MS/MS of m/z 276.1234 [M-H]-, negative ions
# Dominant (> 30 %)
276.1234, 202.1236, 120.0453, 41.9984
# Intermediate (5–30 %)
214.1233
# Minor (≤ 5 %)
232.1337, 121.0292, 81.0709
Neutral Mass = 277.1314
Candidate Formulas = C10H20ClN5O2 (+0.4 ppm), C13H21F2NOS (-1.9 ppm), C10H19F4NO3 (+2.1 ppm), C15H19NO4 (-2.6 ppm), C6H18F3N7S (+3.7 ppm); 8 CHNOPSFCl formulas within 5 ppm
Formula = C15H19NO4
Fragments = 202.1236 C13H16NO-; 120.0453 C7H6NO-; 41.9984 CNO-
Smiles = O=C(O)c1ccc(C(=O)N2CCCC2CCCO)cc1
Instrument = Orbitrap ID-X, MSn scans merged into one pseudo-MS2
Collision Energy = stepped or merged NCE 20/30/40/60
